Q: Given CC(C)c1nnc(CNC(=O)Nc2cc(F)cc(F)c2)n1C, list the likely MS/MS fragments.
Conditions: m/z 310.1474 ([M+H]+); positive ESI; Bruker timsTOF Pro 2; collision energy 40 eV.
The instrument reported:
Ion at 82.0653, int. 2;
Ion at 84.0810, int. 9;
Ion at 94.0650, int. 4;
Ion at 95.0733, int. 4;
Ion at 108.0819, int. 3;
Ion at 110.0713, int. 2;
Ion at 110.0961, int. 3;
Ion at 111.0788, int. 4;
Ion at 126.1028, int. 19;
Ion at 138.1030, int. 100;
Ion at 155.1296, int. 7;
Ion at 166.0852, int. 4;
Ion at 181.1090, int. 57
